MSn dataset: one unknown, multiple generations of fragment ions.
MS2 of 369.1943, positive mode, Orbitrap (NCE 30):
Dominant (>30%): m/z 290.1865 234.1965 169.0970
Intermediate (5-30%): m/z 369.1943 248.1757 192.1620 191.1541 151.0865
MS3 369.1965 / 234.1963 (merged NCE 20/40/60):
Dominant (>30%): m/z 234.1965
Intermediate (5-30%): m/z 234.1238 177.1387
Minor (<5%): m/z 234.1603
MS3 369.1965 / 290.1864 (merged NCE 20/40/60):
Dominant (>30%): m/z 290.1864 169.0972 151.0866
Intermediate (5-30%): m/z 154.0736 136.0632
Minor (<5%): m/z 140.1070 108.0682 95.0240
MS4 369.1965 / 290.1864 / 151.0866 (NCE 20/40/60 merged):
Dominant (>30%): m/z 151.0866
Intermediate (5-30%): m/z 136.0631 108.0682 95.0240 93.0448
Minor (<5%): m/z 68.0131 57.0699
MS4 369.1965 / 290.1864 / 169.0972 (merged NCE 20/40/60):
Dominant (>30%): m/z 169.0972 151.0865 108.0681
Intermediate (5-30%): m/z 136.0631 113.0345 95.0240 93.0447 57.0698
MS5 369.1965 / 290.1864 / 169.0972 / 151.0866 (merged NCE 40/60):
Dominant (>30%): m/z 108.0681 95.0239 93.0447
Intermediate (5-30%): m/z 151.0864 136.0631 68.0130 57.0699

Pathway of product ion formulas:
C17H29N4O3S+, minus C3H5NO3S gives C14H24N3+
C17H29N4O3S+, minus CH5NOS gives C16H24N3O2+, minus C8H13NO gives C8H11N2O+
{"adduct": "[M+H]+", "formula": "C17H28N4O3S", "smiles": "C1N(C(=O)c2nc[nH]c2C(C)(C)C)CCOC12CCS(=O)(=NC)CC2"}
